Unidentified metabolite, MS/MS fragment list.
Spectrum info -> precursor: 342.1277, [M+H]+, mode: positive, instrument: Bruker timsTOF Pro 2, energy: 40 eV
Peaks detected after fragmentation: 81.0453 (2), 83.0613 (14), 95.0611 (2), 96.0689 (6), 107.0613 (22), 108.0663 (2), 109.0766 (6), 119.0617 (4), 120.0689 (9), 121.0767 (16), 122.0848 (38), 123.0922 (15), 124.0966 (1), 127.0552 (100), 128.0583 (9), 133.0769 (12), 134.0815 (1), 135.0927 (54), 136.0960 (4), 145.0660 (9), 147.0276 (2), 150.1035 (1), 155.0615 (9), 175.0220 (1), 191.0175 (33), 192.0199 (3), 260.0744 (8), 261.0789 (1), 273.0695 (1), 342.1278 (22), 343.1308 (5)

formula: C18H19N3O2S
smiles: Cn1ccnc1C1CCCN1S(=O)(=O)c1ccc2ccccc2c1
